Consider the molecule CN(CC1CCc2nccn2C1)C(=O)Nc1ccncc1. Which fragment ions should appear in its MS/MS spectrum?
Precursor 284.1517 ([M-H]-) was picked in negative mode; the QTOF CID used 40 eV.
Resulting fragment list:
164.1188(0.54) [C9H14N3-]; 133.0773(0.03) [C8H9N2-]; 121.0769(0.99) [C7H9N2-]; 119.0245(0.23) [C6H3N2O-]; 93.0465(1.00) [C5H5N2-]; 81.0466(0.06) [C4H5N2-]; 80.0390(0.35) [C4H4N2-]
CCS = 172.7
